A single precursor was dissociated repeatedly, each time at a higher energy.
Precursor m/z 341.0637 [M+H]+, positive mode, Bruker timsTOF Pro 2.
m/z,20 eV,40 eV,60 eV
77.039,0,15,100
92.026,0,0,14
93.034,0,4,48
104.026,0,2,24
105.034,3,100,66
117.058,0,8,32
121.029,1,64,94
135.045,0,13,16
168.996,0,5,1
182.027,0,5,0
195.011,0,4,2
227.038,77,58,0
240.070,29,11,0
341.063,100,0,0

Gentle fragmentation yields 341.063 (C14H17N2O4S2+) as the main ion, while stronger fragmentation makes 77.039 (C6H5+) the main ion.
Main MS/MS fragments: 240.070 C11H14NO3S+; 227.038 C10H11O4S+; 117.058 C8H7N+; 105.034 C7H5O+; 104.026 C7H4O+; 77.039 C6H5+
Formula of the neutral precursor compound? C14H16N2O4S2
Inferred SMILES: COCCS(=O)(=O)c1ccc(C(=O)N(C)c2nccs2)cc1
